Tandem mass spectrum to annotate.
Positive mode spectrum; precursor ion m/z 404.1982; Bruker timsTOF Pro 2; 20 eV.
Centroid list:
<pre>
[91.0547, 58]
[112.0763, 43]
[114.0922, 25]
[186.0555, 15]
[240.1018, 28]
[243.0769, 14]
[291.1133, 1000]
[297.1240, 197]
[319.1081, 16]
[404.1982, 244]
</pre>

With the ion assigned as [M+H]+, the free molecule has mass 404.1982 - 1.0073 = 403.1909.
Formula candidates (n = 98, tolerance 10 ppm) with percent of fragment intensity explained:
C22H30NO4P -0.8 ppm, 100%
C23H30ClNO3 -1.2 ppm, 99%
C17H31ClN5O2P +1.3 ppm, 99%
C24H25N3O3 +3.3 ppm, 100%
Tied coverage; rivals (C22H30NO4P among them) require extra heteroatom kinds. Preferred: C24H25N3O3, +3.3 ppm, RDBE 14.
Explaining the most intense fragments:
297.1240 C17H17N2O3+, loss of C7H9N
291.1133 C18H15N2O2+, loss of C6H11NO
112.0763 C6H10NO+, loss of C18H16N2O2
91.0547 C7H7+, loss of C17H19N3O3; benzyl/tropylium
Fragments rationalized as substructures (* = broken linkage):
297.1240 *C(=O)c1ccccc1N1C(=O)CCC1(*)C(=O)N(C)CC1CC1
291.1133 *C12CCC(=O)N1c1ccccc1C(=O)N2Cc1ccccc1
112.0763 *C(=O)N(C)CC1CC1
91.0547 *Cc1ccccc1
Match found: C24H25N3O3 / c1cccc(CN2C(=O)c3ccccc3N3C(=O)CCC23C(=O)N(C)CC2CC2)c1
